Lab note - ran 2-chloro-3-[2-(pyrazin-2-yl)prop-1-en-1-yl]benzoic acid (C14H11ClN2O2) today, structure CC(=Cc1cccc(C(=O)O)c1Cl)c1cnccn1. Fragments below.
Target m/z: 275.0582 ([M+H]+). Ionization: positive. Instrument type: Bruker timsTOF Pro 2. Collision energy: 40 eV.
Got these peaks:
+++ [>30%]	221.0713 [C14H9N2O+]
++ [5-30%]	105.0340 [C7H5O+], 133.0287, 166.0656, 167.0726, 169.0057, 192.0687 [C13H8N2+], 193.0764 [C13H9N2+], 194.0821, 195.0917 [C13H11N2+], 220.0636 [C14H8N2O+], 225.0664 [C13H9N2O2+], 229.0533 [C13H10ClN2+], 239.0819 [C14H11N2O2+]
+ [<5%]	119.0606 [C7H7N2+]
Ion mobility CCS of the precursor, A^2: 171.1
